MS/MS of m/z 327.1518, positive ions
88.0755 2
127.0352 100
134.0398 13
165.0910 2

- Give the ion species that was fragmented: [M+H]+
- Formulas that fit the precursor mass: C16H20F2N2O3 (+1.0 ppm), C13H21F3N2O4 (-2.5 ppm), C11H20F6N2O2 (+5.0 ppm); 23 CHNOPSFCl formulas within 5 ppm
- Molecular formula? C16H20F2N2O3
- Precursor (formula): C16H21F2N2O3+
- Formula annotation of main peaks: 134.0398 C8H5FN+, 127.0352 C7H5F2+
- SMILES: O=C(C1CN(Cc2ccc(F)c(F)c2)CCO1)N1CCOCC1
- Instrument: Orbitrap ID-X
- Energy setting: NCE 60%
